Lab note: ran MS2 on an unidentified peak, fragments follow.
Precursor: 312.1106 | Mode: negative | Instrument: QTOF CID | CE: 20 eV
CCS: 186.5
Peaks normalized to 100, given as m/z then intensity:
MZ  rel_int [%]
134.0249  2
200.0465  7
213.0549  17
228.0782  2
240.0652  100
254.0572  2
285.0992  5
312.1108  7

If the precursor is [M-H]-, then M = 312.1106 + 1.0073 = 313.1179 Da.
Exam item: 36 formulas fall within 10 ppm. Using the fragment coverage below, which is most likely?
C15H15N5O3 +1.2 ppm, 100%
C10H16ClN9O +4.0 ppm, 100%
C9H16N9O2P +4.5 ppm, 100%
C10H24ClN5S2 +5.5 ppm, 100%
Parsimony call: C15H15N5O3 (+1.2 ppm, RDBE 11) beats C10H16ClN9O, which covers the fragments equally but needs more heteroatom kinds.
Annotated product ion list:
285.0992 C14H13N4O3-, loss of hydrogen cyanide (CHN)
200.0465 C10H6N3O2-, loss of C5H8N2O
Q: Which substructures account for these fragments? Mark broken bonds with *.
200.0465 *Oc1ccc(NC(=O)c2ccn(*)n2)cc1
Result: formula C15H15N5O3, SMILES CNC(=O)COc1ccc(NC(=O)c2ccn(CC#N)n2)cc1
